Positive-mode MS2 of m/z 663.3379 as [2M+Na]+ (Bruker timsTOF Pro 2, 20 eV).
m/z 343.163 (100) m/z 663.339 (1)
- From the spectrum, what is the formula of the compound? C17H24N2O4
- Annotate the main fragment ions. 343.163 C17H24N2NaO4+
